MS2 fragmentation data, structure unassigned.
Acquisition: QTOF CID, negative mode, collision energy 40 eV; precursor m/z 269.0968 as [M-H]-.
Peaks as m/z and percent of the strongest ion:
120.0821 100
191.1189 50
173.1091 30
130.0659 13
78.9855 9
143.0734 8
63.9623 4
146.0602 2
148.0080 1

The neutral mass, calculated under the [M-H]- assumption, is 269.0968 + 1.0073 = 270.1041 Da.
Candidates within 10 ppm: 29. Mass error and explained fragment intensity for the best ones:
C12H18N2O3S +1.0 ppm, 100%
C12H16ClFN4 -2.5 ppm, 71%
C8H17F2N4O2P -6.1 ppm, 97%
C10H15FN6S -8.2 ppm, 94%
C12H15FN2O4 +9.2 ppm, 75%
Candidate C12H18N2O3S preferred (+1.0 ppm, RDBE 5); candidates such as C8H17F2N4O2P achieve the same coverage only with more heteroatom kinds.
Peak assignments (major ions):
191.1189 C11H15N2O-, loss of CH2O2S
173.1091 C11H13N2-, loss of CH4O3S
130.0659 C9H8N-, loss of C3H9NO3S
120.0821 C8H10N-, loss of C4H7NO3S
78.9855 CH3O2S-, loss of C11H14N2O
63.9623 O2S-, loss of C12H17N2O
Matched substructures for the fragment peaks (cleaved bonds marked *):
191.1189 *N(C)CC(=O)Nc1c(C)cccc1C
120.0821 *Nc1c(C)cccc1C
78.9855 *S(C)(=O)=O
Name: N-(2,6-dimethylphenyl)-2-(N-methylmethanesulfonamido)acetamide; Formula: C12H18N2O3S; SMILES: Cc1cccc(C)c1NC(=O)CN(C)S(C)(=O)=O
